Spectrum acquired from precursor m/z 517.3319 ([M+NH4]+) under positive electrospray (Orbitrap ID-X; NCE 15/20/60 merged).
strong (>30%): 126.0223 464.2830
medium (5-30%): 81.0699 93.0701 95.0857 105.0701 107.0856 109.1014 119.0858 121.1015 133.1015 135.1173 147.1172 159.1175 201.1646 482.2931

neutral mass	499.2968
candidate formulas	C26H43ClFN3O3 (+0.8 ppm), C26H45NO6S (+2.6 ppm), C22H36F3N9O (-2.8 ppm), C21H43F2N5O4S (-4.6 ppm), C20H46N5O5PS (+4.7 ppm); 53 CHNOPSFCl formulas within 5 ppm
formula	C26H45NO6S
fragments	464.2830 C26H42NO4S+; 133.1015 C10H13+; 126.0223 C2H8NO3S+; 119.0858 C9H11+; 95.0857 C7H11+
class	Steroids and steroid derivatives / Bile acids, alcohols and derivatives
np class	Terpenoids > Steroids
groups	amide, alcohol, sulfonic acid, steroid-type tetracycle
smiles	CC(CCC(=O)NCCS(=O)(=O)O)C1CCC2C3C(O)CC4CC(O)CCC4(C)C3CCC12C
reported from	Homo sapiens
